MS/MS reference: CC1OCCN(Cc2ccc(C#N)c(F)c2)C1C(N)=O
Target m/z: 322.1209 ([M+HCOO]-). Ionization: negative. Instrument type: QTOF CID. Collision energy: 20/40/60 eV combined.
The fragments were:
over 30%: 161.052; 141.045 | 5 to 30%: 84.045 | up to 5%: 134.041
